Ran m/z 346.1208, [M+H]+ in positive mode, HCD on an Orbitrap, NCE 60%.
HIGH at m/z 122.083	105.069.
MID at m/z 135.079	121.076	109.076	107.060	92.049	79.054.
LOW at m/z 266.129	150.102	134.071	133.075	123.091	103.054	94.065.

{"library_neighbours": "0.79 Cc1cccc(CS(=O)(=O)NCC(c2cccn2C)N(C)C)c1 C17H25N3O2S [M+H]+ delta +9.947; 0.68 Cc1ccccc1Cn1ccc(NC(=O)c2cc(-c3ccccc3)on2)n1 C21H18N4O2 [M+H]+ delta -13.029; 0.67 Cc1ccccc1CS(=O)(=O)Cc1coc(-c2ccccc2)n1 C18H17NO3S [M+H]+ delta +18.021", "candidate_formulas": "C10H16FN9O2S (+1.0 ppm), C20H15F4N (-1.6 ppm), C17H19N3O3S (-3.4 ppm), C13H21ClN5O2P (+4.0 ppm), C17H16F5NO (-4.9 ppm); 37 CHNOPSFCl formulas within 5 ppm", "formula": "C17H19N3O3S", "fragments": "122.083 C7H10N2+, 121.076 C7H9N2+, 105.069 C8H9+", "smiles": "c1c(NC(=O)C(C)c2ccccc2)ccc2c1N(C)S(=O)(=O)N2C"}
